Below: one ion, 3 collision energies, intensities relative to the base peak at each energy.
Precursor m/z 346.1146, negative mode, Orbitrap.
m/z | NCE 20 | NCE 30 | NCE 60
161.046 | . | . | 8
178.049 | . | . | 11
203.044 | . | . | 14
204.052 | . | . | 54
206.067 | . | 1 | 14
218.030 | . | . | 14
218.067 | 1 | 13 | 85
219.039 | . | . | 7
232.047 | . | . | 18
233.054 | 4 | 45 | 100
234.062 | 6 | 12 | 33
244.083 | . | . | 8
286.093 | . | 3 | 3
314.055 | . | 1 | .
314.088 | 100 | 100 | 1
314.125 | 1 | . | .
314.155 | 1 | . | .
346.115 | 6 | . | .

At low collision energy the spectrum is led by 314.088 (C14H12N5O4-); at high energy, 233.054 (C9H7N5O3-) takes over.
How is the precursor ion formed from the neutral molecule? [M-H]-
What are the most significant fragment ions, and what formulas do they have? 314.088 C14H12N5O4-, 234.062 C9H8N5O3-, 233.054 C9H7N5O3-, 232.047 C9H6N5O3-, 218.067 C9H8N5O2-, 206.067 C8H8N5O2-, 204.052 C8H6N5O2-, 178.049 C7H6N4O2-
So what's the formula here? C15H17N5O5
SMILES: COC(=O)Cn1c(NCc2ccco2)nc2c1c(=O)n(C)c(=O)n2C
